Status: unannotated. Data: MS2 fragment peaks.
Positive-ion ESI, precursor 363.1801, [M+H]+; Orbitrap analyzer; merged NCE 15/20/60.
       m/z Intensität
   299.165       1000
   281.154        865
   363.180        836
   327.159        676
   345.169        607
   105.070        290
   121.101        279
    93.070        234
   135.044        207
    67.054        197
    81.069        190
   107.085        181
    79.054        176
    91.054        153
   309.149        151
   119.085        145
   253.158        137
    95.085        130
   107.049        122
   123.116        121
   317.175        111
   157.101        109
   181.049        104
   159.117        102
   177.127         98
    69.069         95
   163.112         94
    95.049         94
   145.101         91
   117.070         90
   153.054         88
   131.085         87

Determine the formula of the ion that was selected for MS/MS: C20H27O6+. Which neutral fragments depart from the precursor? H2O (water) to 345.169; H4O2 (two waters) to 327.159. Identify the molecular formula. C20H26O6. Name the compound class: Lipids and lipid-like molecules > Prenol lipids. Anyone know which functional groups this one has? lactone, ketone, alcohol. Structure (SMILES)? C=C1C(=O)C23CC1CC(O)C2C12COC(O)C1C(C)(C)CCC2OC3=O. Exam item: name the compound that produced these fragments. Nodosin. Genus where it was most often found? Isodon.
